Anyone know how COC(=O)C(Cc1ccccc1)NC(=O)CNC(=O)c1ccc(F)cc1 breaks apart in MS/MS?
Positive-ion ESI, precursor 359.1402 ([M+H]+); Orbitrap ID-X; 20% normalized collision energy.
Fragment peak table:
180.1017 999
120.0806 497
180.0457 131
123.0240 81
152.0505 61
163.0753 31
